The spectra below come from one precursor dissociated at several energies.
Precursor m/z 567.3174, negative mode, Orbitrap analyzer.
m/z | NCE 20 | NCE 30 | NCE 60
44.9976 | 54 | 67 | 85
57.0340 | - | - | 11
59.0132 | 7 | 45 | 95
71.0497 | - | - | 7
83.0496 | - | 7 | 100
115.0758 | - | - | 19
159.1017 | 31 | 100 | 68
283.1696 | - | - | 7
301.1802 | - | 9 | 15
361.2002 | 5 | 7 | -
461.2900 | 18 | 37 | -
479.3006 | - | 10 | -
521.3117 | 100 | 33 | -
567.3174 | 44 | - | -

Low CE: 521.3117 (C29H45O8-) most intense. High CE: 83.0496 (C5H7O-) most intense.
- Adduct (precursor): [M+HCOO]-
- What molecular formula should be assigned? C29H46O8
- Give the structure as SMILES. CC(=O)OC1CC2C(=O)C=C3C(CCC4(C)C(C(C)(O)C(O)CCC(C)(C)O)CCC34O)C2(C)CC1O
- Can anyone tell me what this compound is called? 3-O-Acetyl-20-hydroxyecdysone
